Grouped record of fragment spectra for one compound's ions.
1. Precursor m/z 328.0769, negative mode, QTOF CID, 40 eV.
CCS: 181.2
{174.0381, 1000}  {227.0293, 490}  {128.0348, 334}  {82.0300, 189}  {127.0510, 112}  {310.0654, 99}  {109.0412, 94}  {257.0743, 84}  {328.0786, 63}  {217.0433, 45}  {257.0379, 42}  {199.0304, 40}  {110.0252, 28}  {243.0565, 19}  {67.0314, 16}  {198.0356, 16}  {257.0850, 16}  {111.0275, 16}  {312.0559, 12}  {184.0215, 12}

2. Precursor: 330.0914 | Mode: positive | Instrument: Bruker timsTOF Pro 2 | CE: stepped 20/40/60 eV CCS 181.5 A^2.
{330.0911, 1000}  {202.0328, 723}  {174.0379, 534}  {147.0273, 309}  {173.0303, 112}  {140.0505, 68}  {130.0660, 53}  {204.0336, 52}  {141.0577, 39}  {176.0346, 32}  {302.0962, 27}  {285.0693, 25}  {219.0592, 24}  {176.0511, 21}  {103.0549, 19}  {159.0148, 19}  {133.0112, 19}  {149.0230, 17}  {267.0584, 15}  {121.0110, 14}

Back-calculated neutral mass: 329.0842 from 328.0769 as [M-H]-; 329.0841 from 330.0914 as [M+H]+.
{"formula": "C16H15N3O3S", "fragments": "from the [M-H]- precursor, 310.0654 C16H12N3O2S-, 227.0293 C12H7N2OS-, 174.0381 C10H8NS-, 127.0510 C5H7N2O2-, 82.0300 C4H4NO-", "smiles": "Cc1nc(-c2cccs2)ccc1C(=O)NC1CCC(=O)NC1=O"}
